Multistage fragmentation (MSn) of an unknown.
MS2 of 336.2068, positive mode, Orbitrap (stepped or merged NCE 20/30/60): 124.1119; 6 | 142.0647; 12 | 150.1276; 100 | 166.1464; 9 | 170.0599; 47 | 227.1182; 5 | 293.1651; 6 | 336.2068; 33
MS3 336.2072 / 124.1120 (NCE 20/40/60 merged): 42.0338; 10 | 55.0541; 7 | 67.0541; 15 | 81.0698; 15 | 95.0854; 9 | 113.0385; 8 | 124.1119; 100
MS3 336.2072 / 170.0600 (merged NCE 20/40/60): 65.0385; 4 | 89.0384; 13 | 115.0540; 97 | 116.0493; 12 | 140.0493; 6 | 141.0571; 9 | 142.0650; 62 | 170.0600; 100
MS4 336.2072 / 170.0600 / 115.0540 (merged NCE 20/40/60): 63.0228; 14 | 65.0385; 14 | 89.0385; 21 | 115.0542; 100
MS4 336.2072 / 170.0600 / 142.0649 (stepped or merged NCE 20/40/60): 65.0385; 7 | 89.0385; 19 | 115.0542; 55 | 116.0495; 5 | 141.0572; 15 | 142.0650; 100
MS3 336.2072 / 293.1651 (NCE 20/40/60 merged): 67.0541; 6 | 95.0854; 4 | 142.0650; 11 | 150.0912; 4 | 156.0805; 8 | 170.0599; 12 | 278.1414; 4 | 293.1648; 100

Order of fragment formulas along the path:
C21H26N3O+, minus C13H12N2O gives C8H14N+
C21H26N3O+, minus C10H18N2 gives C11H8NO+, minus C2HNO gives C9H7+
C21H26N3O+, minus C10H18N2 gives C11H8NO+, minus CO gives C10H8N+
C21H26N3O+, minus C2H5N gives C19H21N2O+
adduct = [M+H]+
formula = C21H25N3O
smiles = Cc1ccnc2ccc(C(=O)N3CC(N4CC5CCCC5C4)C3)cc12
